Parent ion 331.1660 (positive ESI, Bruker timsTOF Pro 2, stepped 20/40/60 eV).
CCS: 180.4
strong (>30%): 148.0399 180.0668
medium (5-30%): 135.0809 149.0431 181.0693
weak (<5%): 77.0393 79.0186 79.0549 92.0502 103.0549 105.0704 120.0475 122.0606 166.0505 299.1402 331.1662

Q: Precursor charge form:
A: [M+H]+
Q: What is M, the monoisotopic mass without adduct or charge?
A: 330.1580
Q: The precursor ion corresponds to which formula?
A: C18H23N2O4+
Q: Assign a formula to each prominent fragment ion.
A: 180.0668 C9H10NO3+; 148.0399 C8H6NO2+; 135.0809 C9H11O+
Q: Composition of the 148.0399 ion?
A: C8H6NO2+
Q: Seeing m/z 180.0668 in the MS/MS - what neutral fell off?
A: C9H13NO
Q: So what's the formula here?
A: C18H22N2O4
Q: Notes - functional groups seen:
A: ester, amide, methoxy, benzene ring
Q: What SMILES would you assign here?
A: COC(=O)c1[nH]c(C)c(C(=O)NCCc2ccccc2OC)c1C
